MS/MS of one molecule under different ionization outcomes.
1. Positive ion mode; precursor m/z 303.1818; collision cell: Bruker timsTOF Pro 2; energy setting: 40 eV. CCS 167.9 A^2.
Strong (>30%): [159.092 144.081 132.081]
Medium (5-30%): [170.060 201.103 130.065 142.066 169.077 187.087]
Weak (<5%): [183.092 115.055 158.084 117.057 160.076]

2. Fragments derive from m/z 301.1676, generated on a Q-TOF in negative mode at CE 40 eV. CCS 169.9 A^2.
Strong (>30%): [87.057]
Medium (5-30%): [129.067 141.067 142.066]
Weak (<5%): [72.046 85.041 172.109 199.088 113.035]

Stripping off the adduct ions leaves 302.1745 from 303.1818 as [M+H]+, 302.1749 from 301.1676 as [M-H]-.
1. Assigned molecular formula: C16H22N4O2
2. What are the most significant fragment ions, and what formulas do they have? from the [M+H]+ precursor, 201.103 C12H13N2O+, 170.060 C11H8NO+, 159.092 C10H11N2+, 144.081 C10H10N+, 132.081 C9H10N+
3. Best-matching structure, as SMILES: c1cccc2[nH]cc(CC(NC(=O)CCNC)C(=O)NC)c12
4. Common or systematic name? (2S)-3-(1H-indol-3-yl)-N-methyl-2-[3-(methylamino)propanamido]propanamide
